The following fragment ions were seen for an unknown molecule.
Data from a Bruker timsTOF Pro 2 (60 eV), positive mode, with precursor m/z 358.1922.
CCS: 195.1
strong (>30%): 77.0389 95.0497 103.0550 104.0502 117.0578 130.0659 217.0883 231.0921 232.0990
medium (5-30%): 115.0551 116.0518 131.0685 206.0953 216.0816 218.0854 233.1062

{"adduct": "[M+H]+", "formula": "C23H23N3O", "groups": "amide; benzene ring; pyrazole", "smiles": "CN(Cc1cn(-c2ccccc2)nc1-c1ccccc1)C(=O)C1=CCCC1", "name": "N-[(1,3-diphenyl-1H-pyrazol-4-yl)methyl]-N-methylcyclopent-1-ene-1-carboxamide"}
